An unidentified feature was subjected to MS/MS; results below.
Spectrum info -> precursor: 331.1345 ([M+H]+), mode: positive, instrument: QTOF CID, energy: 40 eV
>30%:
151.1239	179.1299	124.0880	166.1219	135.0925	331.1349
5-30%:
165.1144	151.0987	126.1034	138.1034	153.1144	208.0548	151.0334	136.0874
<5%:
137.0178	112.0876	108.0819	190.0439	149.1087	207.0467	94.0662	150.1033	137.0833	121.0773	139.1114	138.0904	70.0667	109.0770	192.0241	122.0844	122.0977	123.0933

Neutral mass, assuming [M+H]+: 331.1345 - 1.0073 = 330.1272 Da.
Considering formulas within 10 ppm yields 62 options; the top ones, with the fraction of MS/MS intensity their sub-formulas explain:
C12H19FN6O2S -0.6 ppm, 100%
C10H13F3N10 -1.4 ppm, 100%
C15H18N6OS +2.9 ppm, 100%
C11H18N6O6 -4.7 ppm, 100%
The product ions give C15H18N6OS and C10H13F3N10 the same support; formula: C15H18N6OS (+2.9 ppm, RDBE 10).
Major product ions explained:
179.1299 C9H15N4+, loss of C6H4N2OS
165.1144 C8H13N4+, loss of C7H6N2OS
151.0987 C7H11N4+, loss of C8H8N2OS
135.0925 C8H11N2+, loss of C7H8N4OS
124.0880 C6H10N3+, loss of C9H9N3OS
Parts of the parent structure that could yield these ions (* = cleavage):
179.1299 *CN1CCn2c(nnc2C(C)C)C1
165.1144 *N1CCn2c(nnc2C(C)C)C1
Answer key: N-(3-cyanothiophen-2-yl)-2-[3-(propan-2-yl)-5H,6H,7H,8H-[1,2,4]triazolo[4,3-a]pyrazin-7-yl]acetamide (C15H18N6OS); SMILES CC(C)c1nnc2n1CCN(CC(=O)Nc1sccc1C#N)C2
